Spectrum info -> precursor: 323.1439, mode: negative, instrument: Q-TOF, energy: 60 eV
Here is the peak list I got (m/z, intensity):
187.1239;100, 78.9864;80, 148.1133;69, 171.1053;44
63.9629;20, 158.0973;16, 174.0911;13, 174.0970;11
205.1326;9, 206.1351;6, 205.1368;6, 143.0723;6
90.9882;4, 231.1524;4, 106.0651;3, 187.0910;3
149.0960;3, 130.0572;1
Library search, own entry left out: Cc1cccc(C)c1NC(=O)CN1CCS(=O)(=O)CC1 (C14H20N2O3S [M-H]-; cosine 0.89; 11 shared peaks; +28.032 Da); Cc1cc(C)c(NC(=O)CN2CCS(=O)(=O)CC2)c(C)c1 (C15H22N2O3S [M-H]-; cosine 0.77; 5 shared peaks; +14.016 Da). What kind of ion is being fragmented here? [M-H]-. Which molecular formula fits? C16H24N2O3S. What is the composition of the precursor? C16H23N2O3S-. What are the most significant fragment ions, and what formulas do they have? 205.1326 C12H17N2O-, 187.1239 C12H15N2-, 174.0911 C11H12NO-, 171.1053 C12H13N-, 158.0973 C11H12N-, 148.1133 C10H14N-, 78.9864 CH3O2S-, 63.9629 O2S-. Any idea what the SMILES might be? Cc1cccc(C(C)C)c1NC(=O)CN1CCS(=O)(=O)CC1.
